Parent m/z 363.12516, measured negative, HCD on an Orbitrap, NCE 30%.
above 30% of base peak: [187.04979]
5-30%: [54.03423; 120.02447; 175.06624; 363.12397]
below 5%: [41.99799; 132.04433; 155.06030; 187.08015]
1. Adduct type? [M-H]-
2. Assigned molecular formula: C20H17FN4O2
3. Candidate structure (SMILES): Cn1nc(-c2ccc(F)cc2)cc1C(=O)Nc1ccc2c(c1)C(=O)NCC2
